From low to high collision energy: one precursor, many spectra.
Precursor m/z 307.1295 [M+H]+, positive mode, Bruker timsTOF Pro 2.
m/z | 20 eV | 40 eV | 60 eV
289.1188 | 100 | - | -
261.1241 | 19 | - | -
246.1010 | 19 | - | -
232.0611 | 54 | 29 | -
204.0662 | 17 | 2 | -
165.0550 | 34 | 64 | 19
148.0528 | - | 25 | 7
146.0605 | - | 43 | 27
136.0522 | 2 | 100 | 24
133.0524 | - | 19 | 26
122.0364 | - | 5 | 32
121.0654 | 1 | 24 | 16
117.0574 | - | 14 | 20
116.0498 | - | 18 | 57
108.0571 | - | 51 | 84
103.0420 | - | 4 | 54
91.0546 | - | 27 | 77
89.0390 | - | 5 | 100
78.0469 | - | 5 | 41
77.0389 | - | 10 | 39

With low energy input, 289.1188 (C15H17N2O4+) is the prominent product ion; with high energy input, 89.0390 (C7H5+) is.
Which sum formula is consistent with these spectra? C15H18N2O5
Write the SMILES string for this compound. COc1ccc(OC)c(-c2cc(C(=O)NCC(C)O)no2)c1
